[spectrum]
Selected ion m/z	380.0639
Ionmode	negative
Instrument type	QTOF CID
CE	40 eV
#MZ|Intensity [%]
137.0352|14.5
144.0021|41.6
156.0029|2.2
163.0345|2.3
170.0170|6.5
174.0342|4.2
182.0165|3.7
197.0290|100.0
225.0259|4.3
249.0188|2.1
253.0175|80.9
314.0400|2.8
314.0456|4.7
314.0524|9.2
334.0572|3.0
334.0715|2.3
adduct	[M+HCOO]-
neutral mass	335.0648
precursor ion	C14H14ClF3N3O4-
fragments	197.0290 C9H7ClFN2-; 144.0021 C6H4ClFN-; 137.0352 C6H5N2O2-
formula	C13H13ClF3N3O2
rdbe	7
groups	lactam, urea, benzene ring, aryl fluoride, aryl chloride
smiles	O=C(NCC(F)F)NC1CCN(c2ccc(Cl)c(F)c2)C1=O
